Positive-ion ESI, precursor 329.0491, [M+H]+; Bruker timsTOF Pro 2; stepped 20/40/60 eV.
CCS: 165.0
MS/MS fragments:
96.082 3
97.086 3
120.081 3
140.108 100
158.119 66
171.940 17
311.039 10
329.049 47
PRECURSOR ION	C13H18BrN2O3+
FRAGMENTS	311.039 C13H16BrN2O2+; 171.940 C5H3BrNO+; 158.119 C8H16NO2+; 140.108 C8H14NO+; 96.082 C6H10N+
FORMULA	C13H17BrN2O3
NAME	3-[1-(4-bromo-1H-pyrrole-2-carbonyl)piperidin-3-yl]propanoic acid
SMILES	c1c(Br)c[nH]c1C(=O)N1CCCC(CCC(=O)O)C1
